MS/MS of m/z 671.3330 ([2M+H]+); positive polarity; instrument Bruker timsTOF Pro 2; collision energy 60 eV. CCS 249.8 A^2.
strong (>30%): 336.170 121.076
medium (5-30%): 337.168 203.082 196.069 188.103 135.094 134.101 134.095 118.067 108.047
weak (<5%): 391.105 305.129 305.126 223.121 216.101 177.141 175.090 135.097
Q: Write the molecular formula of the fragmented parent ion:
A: C40H43N6O4+
Q: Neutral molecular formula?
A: C20H21N3O2
Q: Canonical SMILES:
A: Cc1ccc2c(c1)N(C(=O)C1CC(=O)N(C)C1c1cccnc1)CC2
